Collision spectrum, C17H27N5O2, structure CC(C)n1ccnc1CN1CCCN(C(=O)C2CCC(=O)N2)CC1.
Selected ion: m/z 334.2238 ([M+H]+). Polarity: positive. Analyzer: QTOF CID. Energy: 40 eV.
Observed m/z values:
81.0447 -> 0.88
84.0442 -> 0.06
98.0599 -> 0.08
112.0757 -> 0.03
113.1077 -> 0.05
121.0401 -> 0.02
123.0920 -> 1.00
181.0971 -> 0.14
193.0974 -> 0.04
224.1390 -> 0.07
Ion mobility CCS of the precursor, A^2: 174.7
